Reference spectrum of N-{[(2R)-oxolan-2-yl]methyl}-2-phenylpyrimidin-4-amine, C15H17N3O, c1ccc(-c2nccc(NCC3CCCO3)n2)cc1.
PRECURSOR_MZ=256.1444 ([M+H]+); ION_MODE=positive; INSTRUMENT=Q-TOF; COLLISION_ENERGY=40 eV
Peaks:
256.1452 195
211.1131 45
210.1030 96
196.0872 60
195.0922 50
185.0948 68
184.0873 110
183.0916 31
172.0873 999
156.0683 190
155.0605 209
129.0582 22
104.0499 214
85.0655 106
69.0453 67
67.0550 38
